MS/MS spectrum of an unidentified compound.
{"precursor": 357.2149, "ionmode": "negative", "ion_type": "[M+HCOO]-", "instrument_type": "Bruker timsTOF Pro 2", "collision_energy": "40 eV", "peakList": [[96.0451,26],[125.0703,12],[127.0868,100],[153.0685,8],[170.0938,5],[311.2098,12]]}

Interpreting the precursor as [M+HCOO]- gives M = 357.2149 - 44.9982, i.e. 312.2167 Da.
10 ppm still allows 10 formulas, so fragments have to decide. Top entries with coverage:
C15H28N4O3 +1.8 ppm, 100%
C9H29N8O2P +5.1 ppm, 81%
C13H25FN8 -6.2 ppm, 100%
C13H27F3N4O +9.6 ppm, 73%
Fragments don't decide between C15H28N4O3 and C13H25FN8 here. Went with C15H28N4O3 (+1.8 ppm, RDBE 4).
Assigned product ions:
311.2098 C15H27N4O3-, loss of formic acid from the adduct (CH2O2)
153.0685 C7H9N2O2-, loss of C9H20N2O3
127.0868 C6H11N2O-, loss of C10H18N2O4
125.0703 C6H9N2O-, loss of C10H20N2O4
96.0451 C5H6NO-, loss of C11H23N3O4
With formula C15H28N4O3, the structure that explains the spectrum is CN1CC(NC(=O)NC(C)(C)CN2CCOCC2)CCC1=O.
